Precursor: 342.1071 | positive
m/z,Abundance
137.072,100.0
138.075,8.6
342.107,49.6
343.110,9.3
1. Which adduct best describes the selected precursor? [M+H]+
2. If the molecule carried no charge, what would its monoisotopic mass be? 341.0987
3. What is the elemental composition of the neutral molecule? C15H14F3N3O3
4. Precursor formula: C15H15F3N3O3+
5. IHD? 9
6. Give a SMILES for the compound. O=C(NCc1cc2n(n1)CCCO2)c1cccc(OC(F)(F)F)c1
7. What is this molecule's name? N-({5H,6H,7H-pyrazolo[3,2-b][1,3]oxazin-2-yl}methyl)-3-(trifluoromethoxy)benzamide
8. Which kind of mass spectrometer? Bruker timsTOF Pro 2
9. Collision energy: 20 eV
10. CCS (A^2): 178.4
